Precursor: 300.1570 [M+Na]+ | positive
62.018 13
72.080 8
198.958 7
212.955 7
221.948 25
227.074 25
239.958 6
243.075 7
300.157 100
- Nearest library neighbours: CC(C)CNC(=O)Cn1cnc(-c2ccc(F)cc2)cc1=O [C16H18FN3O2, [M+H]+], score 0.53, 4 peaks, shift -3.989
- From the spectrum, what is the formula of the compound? C16H23NO3
- If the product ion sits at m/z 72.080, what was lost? C12H13NaO3
- Proposed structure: CC(C)C(NC(=O)c1ccc(C(C)(C)C)cc1)C(=O)O
- Name: 2-[(4-tert-butylphenyl)formamido]-3-methylbutanoic acid
- Instrument: Orbitrap ID-X
- Collision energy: NCE 20%
